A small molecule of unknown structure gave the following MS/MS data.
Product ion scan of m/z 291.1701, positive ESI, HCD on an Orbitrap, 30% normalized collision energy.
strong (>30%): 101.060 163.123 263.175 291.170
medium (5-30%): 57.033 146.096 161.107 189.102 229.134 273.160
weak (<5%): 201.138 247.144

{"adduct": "[M+H]+", "neutral_mass": "290.1630", "precursor_ion": "C16H23N2O3+", "fragments": "263.175 C15H23N2O2+; 163.123 C10H15N2+; 101.060 C5H9O2+", "neutral_losses": "CO (carbon monoxide) to 263.175", "formula": "C16H22N2O3", "rdbe": "7", "groups": "amide, pyridine, piperidine", "smiles": "CC1OCCOC1C(=O)N1CCC(c2ccccn2)CC1", "name": "rac-2-{1-[(2R,3R)-3-methyl-1,4-dioxane-2-carbonyl]piperidin-4-yl}pyridine"}
